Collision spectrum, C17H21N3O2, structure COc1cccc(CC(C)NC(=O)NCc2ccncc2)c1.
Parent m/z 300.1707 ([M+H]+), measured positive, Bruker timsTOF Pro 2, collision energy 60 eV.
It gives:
Major, 30-100%: [93.0574 [C6H7N+]	135.0558 [C7H7N2O+]	121.0652 [C8H9O+]	80.0497 [C5H6N+]]
Moderate, 5-30%: [107.0610 [C6H7N2+]	91.0545 [C7H7+]	92.0506 [C6H6N+]]
Minor, 0-5%: [77.0386 [C6H5+]	78.0462 [C6H6+]	117.0451 [C7H5N2+]	108.0569]
